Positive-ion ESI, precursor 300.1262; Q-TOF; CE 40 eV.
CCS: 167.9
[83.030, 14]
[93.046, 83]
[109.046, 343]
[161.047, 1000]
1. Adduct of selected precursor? [M+H]+
2. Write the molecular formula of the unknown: C15H14FN5O
3. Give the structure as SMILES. CN(Cc1ccccc1F)C(=O)Nc1nnc2ccccn12
